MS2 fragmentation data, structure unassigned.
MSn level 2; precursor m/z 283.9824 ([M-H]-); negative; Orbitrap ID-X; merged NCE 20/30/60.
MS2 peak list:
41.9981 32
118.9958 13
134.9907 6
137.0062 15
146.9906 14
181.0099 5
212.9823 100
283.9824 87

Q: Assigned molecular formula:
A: C11H5F2NO4S
Q: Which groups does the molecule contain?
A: imide, thioether, benzene ring
Q: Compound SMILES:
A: O=C1NC(=O)C(=Cc2ccc3c(c2)OC(F)(F)O3)S1
